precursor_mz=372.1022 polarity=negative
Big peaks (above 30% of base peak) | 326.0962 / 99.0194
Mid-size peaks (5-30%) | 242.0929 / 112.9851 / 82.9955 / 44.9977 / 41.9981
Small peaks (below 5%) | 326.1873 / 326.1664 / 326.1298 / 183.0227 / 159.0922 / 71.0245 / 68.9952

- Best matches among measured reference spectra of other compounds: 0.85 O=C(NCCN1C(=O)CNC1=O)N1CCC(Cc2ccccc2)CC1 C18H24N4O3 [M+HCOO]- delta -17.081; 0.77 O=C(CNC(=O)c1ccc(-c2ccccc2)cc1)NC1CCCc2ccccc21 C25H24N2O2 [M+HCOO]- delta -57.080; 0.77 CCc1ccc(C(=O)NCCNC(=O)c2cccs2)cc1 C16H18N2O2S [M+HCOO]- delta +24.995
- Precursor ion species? [M+HCOO]-
- Which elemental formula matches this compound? C17H17N3O2S
- Which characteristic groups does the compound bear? amide; benzene ring; indole; thiophene
- Predicted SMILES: O=C(CNC(=O)c1cccs1)NCCc1c[nH]c2ccccc12
- MS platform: Orbitrap ID-X
- Energy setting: merged NCE 15/20/60
